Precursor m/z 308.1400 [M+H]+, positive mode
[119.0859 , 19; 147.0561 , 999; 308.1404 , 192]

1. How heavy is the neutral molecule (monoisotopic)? 307.1321
2. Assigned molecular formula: C18H17N3O2
3. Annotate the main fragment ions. 147.0561 C8H7N2O+
4. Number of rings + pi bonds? 12
5. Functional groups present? amide; benzene ring; pyridine
6. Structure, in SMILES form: CCc1ccc(CNC(=O)c2cc(-c3cccnc3)on2)cc1
7. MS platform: Bruker timsTOF Pro 2
8. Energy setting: 20 eV
9. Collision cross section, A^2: 192.0
